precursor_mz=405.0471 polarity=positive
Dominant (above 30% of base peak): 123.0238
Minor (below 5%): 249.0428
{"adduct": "[M+H]+", "formula": "C19H14ClFN2O3S", "precursor_ion": "C19H15ClFN2O3S+", "fragments": "123.0238 C7H4FO+", "smiles": "COc1ccc(-n2ccnc(SCC(=O)c3ccc(F)cc3)c2=O)cc1Cl", "instrument": "Orbitrap ID-X", "collision_energy": "NCE 30"}
